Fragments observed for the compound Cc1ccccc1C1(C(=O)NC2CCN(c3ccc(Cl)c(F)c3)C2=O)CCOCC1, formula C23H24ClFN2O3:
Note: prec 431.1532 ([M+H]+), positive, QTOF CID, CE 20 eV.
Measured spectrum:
105.071; 2
131.086; 11
145.102; 3
157.102; 6
175.112; 100
229.055; 26 <C10H11ClFN2O+>
431.154; 33 <C23H25ClFN2O3+>
